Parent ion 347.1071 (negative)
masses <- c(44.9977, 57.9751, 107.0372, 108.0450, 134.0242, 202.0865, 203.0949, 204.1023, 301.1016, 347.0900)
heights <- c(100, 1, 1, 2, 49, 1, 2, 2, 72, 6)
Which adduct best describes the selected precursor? [M+HCOO]-
Formula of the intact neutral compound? C16H18N2O2S
Any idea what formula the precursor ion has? C17H19N2O4S-
What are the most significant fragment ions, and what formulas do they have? 301.1016 C16H17N2O2S-, 134.0242 C7H4NO2-
Suggested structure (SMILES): c1cc(NC(=O)C2CCCC2)cc(OCc2cscn2)c1
Which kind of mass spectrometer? Orbitrap ID-X
Energy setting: merged NCE 15/20/60
